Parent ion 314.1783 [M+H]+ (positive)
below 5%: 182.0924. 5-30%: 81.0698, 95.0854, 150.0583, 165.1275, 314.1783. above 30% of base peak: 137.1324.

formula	C16H27NO3S
fragments	165.1275 C11H17O+; 137.1324 C10H17+; 81.0698 C6H9+
smiles	O=C(NC1CCS(=O)(=O)CC1)C1CCC2CCCCC2C1
instrument	Orbitrap ID-X
collision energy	20% (normalized)
